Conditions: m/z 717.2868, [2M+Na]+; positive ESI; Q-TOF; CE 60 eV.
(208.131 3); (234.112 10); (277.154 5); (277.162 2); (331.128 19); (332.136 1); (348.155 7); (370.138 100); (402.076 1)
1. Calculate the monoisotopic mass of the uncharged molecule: 347.1481
2. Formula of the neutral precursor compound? C17H21N3O5
3. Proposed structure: COc1cc2c(cc1OC)CCN(C(=O)CC1NC(=O)NC1=O)CC2
